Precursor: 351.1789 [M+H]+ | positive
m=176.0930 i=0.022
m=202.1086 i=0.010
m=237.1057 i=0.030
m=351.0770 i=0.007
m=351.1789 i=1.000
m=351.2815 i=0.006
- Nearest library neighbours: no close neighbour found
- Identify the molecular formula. C16H18N10
- Double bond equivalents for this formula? 13
- Which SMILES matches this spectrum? Cc1nnc2ccc(N3CCN(c4ncnc5c4ncn5C)CC3)nn12
- Name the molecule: 9-methyl-6-(4-{3-methyl-[1,2,4]triazolo[4,3-b]pyridazin-6-yl}piperazin-1-yl)-9H-purine
- Which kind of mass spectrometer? Orbitrap ID-X
- Which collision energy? 20% (normalized)
